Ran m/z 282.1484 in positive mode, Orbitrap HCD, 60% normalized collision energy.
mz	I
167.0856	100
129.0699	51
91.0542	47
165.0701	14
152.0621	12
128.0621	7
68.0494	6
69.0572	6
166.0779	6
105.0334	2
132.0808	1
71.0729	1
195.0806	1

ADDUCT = [M+H]+
CANDIDATE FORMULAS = C13H20ClN5 (+1.4 ppm), C18H19NO2 (-1.6 ppm), C9H21FN5O2P (-2.0 ppm), C10H21ClFN5O (-2.6 ppm), C11H19N7S (-4.1 ppm); 10 CHNOPSFCl formulas within 5 ppm
FORMULA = C18H19NO2
FRAGMENTS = 167.0856 C13H11+; 129.0699 C10H9+; 91.0542 C7H7+
SMILES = O=C(O)C(c1ccccc1)(c1ccccc1)C1CCNC1
